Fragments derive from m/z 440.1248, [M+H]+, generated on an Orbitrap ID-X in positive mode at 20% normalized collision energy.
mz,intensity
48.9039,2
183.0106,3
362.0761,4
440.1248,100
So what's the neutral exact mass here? 439.1177
Formula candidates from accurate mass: C20H20F3N3O3S (-0.5 ppm), C31H15F2N (+0.6 ppm), C11H22F4N7O3PS (-0.8 ppm), C13H26ClF3N5O2PS (-2.3 ppm), C16H22N7O4PS (-3.7 ppm); 125 CHNOPSFCl formulas within 5 ppm
Give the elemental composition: C20H20F3N3O3S
Report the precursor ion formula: C20H21F3N3O3S+
Substructures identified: sulfonamide; benzene ring; pyridine; pyrrolidine; trifluoromethyl
Translate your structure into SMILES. c1cc(C(F)(F)F)cnc1N1CC2CCN(S(=O)(=O)c3ccc4c(c3)CCO4)C2C1
What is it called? 2-[1-(2,3-dihydro-1-benzofuran-5-sulfonyl)-octahydropyrrolo[2,3-c]pyrrol-5-yl]-5-(trifluoromethyl)pyridine
